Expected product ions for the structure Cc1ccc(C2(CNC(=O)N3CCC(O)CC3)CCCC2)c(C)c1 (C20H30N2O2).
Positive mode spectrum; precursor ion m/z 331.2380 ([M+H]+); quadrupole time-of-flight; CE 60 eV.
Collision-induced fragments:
+++ [above 30% of base peak]: 91.055 [C7H7+] 119.086 [C9H11+]
++ [5-30%]: 77.039 [C6H5+] 79.055 [C6H7+] 84.082 [C5H10N+] 103.055 [C8H7+] 104.062 [C8H8+] 117.070 [C9H9+]
+ [below 5%]: 93.070 [C7H9+] 102.092 [C5H12NO+] 105.070 [C8H9+] 115.055 [C9H7+]
CCS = 182.8
